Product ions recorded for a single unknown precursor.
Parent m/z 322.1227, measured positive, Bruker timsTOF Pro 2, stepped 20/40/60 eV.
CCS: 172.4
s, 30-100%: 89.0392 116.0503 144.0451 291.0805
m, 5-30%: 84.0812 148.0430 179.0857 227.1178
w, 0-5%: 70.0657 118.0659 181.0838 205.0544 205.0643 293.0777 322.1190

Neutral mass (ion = [M+H]+): 322.1227 - 1.0073 = 321.1154 Da.
formula_candidates=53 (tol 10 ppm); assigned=C15H19N3O3S; error=+2.2 ppm; rdbe=8
Interpretation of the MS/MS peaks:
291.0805 C14H15N2O3S+, loss of methylamine (CH5N)
227.1178 C14H15N2O+, loss of CH5NO2S
144.0451 C9H6NO+, loss of C6H14N2O2S
116.0503 C8H6N+, loss of C7H14N2O3S
84.0812 C5H10N+, loss of C10H10N2O3S
Portions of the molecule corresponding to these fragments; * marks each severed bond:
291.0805 *S(=O)(=O)CC1CCCN1C(=O)c1cc2ccccc2[nH]1
227.1178 *CC1CCCN1C(=O)c1cc2ccccc2[nH]1
144.0451 *C(=O)c1cc2ccccc2[nH]1
116.0503 *c1cc2ccccc2[nH]1
The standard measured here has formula C15H19N3O3S and structure CNS(=O)(=O)CC1CCCN1C(=O)c1cc2ccccc2[nH]1.
